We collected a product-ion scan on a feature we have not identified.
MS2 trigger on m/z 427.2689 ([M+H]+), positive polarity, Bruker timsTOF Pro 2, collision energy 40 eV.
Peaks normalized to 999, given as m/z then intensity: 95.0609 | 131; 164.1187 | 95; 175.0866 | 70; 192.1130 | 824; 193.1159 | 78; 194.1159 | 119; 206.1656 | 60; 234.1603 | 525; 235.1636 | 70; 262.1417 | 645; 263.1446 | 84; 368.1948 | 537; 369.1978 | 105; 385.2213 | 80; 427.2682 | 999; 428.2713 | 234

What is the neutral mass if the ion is [M+H]+? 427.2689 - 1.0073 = 426.2616 Da.
Even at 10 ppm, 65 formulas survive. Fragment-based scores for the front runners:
C18H35N8O2P -1.0 ppm, 70%
C22H33F3N4O +2.3 ppm, 81%
C20H30N10O +2.9 ppm, 81%
Fragment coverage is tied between C22H33F3N4O and C20H30N10O; the assignment is C22H33F3N4O (+2.3 ppm, RDBE 7).
Given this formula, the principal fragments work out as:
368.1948 C19H25F3N3O+, loss of C3H9N
262.1417 C13H19F3NO+, loss of C9H15N3
234.1603 C13H20N3O+, loss of C9H14F3N
192.1130 C10H14N3O+, loss of C12H20F3N
95.0609 C5H7N2+, loss of C17H27F3N2O
Candidate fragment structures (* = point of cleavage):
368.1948 *CCC(C(=O)N1CCC(C(F)(F)F)C2(CCC2)C1)C(C*)c1cnn(C)c1
262.1417 *CCC(*)C(=O)N1CCC(C(F)(F)F)C2(CCC2)C1
234.1603 *C(=O)C1CCN(C(C)C)CC1c1cnn(C)c1
192.1130 *C(=O)C1CCN(*)CC1c1cnn(C)c1
These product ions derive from CC(C)N1CCC(C(=O)N2CCC(C(F)(F)F)C3(CCC3)C2)C(c2cnn(C)c2)C1, molecular formula C22H33F3N4O.
